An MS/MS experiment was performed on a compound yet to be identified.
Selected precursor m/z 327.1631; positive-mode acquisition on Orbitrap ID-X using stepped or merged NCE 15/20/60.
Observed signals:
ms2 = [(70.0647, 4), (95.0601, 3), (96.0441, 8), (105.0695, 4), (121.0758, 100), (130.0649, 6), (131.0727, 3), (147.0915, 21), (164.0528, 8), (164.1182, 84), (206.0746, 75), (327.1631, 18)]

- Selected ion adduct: [M+H]+
- Which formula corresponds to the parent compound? C18H22N4S
- Propose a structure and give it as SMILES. Cc1ccc(NC(=S)N2CCN(c3ccccn3)CC2)c(C)c1
